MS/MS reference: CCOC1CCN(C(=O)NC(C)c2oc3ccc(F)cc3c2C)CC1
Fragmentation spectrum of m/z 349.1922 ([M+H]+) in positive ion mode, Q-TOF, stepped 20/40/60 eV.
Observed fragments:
strong (>30%): 156.1027 [C8H14NO2+] 177.0717 [C11H10FO+]
medium (5-30%): 84.0814 [C5H10N+] 109.0455 [C7H6F+] 112.1126 [C7H14N+] 128.0709 [C6H10NO2+] 149.0405 [C9H6FO+] 149.0769 [C10H10F+] 162.0483 [C10H7FO+] 199.1447 [C10H19N2O2+]
weak (<5%): 100.0399 133.0454 [C9H6F+] 134.0532 [C9H7F+] 159.0611 [C11H8F+] 173.1292 [C8H17N2O2+]
